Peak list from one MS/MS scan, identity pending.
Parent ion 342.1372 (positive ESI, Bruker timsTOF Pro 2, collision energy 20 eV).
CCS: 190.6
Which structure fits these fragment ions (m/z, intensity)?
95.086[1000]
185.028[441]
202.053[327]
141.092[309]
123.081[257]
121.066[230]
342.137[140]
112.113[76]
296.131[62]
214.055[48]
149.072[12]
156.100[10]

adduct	[M+H]+
neutral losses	CH2O2 (formic acid (or H2O + CO)) to 296.131
formula	C16H23NO5S
smiles	CCOc1cccc(S(=O)(=O)NCC2CCC(C(=O)O)CC2)c1
